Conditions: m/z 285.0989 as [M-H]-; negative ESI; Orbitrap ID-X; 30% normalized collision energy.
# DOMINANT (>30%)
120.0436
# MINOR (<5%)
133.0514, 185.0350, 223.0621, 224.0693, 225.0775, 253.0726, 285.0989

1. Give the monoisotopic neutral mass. 286.1066
2. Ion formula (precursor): C14H13N4O3-
3. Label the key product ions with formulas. 133.0514 C6H5N4-; 120.0436 C5H4N4-
4. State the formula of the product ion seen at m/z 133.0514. C6H5N4-
5. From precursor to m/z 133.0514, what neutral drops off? C8H8O3
6. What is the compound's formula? C14H14N4O3
7. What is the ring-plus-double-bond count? 10
8. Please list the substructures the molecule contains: methoxy; nitrile; benzene ring; pyrazole
9. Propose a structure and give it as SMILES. COc1cc2c(cc1CNc1n[nH]c(C)c1C#N)OCO2
